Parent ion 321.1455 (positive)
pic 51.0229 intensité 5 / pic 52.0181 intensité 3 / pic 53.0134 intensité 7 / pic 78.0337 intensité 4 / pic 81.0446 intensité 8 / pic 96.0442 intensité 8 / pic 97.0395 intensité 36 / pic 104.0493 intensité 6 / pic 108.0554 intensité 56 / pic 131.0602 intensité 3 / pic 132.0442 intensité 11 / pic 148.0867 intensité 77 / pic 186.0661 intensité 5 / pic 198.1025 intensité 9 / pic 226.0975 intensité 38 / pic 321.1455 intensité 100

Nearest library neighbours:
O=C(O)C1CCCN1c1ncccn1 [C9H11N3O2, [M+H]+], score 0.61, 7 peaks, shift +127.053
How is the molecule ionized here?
[M+H]+
neutral_monoisotopic_mass:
320.1386
Molecular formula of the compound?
C17H16N6O
Product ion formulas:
226.0975 C13H12N3O+, 148.0867 C8H10N3+, 132.0442 C8H6NO+, 108.0554 C5H6N3+, 97.0395 C4H5N2O+
Putative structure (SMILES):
O=c1ccc(-c2ccncc2)nn1CC1CN(c2ncccn2)C1
MS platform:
Orbitrap ID-X, MSn scans merged into one pseudo-MS2
CE:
stepped or merged NCE 20/40/45/60
